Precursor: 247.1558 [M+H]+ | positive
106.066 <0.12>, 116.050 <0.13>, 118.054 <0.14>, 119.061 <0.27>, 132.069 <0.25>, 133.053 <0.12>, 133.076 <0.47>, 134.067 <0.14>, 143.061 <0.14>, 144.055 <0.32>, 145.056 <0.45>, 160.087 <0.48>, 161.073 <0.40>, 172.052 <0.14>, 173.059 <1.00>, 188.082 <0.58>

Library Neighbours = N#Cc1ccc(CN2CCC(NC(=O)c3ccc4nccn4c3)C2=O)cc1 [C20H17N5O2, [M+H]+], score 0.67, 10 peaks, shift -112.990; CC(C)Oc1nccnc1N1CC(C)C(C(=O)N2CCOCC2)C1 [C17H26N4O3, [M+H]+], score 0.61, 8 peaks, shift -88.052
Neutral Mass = 246.1481
Formula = C13H18N4O
Precursor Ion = C13H19N4O+
Fragments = 188.082 C10H10N3O+, 173.059 C9H7N3O+, 160.087 C9H10N3+, 144.055 C8H6N3+, 143.061 C9H7N2+
Smiles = CC(C)Oc1cncc(-c2cnn(C)c2CN)c1
Instrument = Bruker timsTOF Pro 2
Collision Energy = 40 eV
Ccs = 162.1
